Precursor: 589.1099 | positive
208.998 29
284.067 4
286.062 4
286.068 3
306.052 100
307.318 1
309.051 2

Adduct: [2M+Na]+
Formula: C13H14ClNO4
Groups: carboxylic acid; amide; benzene ring; aryl chloride
Smiles: C1CC1N(CC(=O)O)C(=O)COc1ccccc1Cl
Name: 2-[2-(2-chlorophenoxy)-N-cyclopropylacetamido]acetic acid
Instrument: Bruker timsTOF Pro 2
Collision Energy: stepped 20/40/60 eV
Ccs: 219.8
